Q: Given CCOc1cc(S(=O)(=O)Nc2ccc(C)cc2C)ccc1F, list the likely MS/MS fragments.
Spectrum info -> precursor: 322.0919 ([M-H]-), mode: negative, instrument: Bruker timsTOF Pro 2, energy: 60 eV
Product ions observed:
89.0030: 7
90.0109: 11
106.0667: 2
110.0176: 100
126.0131: 50
137.0411: 11
161.0403: 7
177.0718: 7
201.0724: 8
228.0837: 4
CCS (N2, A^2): 176.6
